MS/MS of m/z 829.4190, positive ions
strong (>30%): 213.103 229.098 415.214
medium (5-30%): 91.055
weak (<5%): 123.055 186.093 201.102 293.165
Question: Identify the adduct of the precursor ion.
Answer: [2M+H]+
Question: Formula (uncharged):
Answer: C25H26N4O2
Question: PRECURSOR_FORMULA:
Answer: C50H53N8O4+
Question: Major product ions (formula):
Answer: 415.214 C25H27N4O2+, 229.098 C13H13N2O2+, 213.103 C13H13N2O+, 186.093 C12H12NO+, 91.055 C7H7+
Question: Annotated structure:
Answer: Cc1nn(Cc2ccccc2)c(C)c1C(=O)N1CCC(c2nc3ccccc3o2)CC1
Question: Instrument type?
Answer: Bruker timsTOF Pro 2
Question: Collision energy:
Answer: 60 eV
Question: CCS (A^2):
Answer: 288.4
